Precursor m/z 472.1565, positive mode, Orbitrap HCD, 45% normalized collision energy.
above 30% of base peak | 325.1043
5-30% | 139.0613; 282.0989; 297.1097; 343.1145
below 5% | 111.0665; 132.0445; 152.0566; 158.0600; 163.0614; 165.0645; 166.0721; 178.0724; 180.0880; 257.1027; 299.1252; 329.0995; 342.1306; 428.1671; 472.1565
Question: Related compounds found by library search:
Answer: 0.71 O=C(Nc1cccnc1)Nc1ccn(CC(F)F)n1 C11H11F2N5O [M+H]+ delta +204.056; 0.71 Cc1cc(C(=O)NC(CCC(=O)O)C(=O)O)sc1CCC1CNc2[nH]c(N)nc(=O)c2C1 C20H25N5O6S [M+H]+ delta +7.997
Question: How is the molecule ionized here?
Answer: [M+H]+
Question: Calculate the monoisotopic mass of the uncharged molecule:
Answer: 471.1502
Question: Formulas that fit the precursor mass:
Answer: C17H25ClF3N5O5 (-0.9 ppm), C18H23F2N7O4S (-1.7 ppm), C20H21N7O7 (-2.2 ppm), C17H30NO12P (-2.8 ppm); 144 CHNOPSFCl formulas within 5 ppm
Question: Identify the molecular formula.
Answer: C20H21N7O7
Question: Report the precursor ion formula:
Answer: C20H22N7O7+
Question: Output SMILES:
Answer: n1c(N)[nH]c2c(c1=O)N1C(=O)N(c3ccc(C(=O)NC(CCC(=O)O)C(=O)O)cc3)CC1CN2
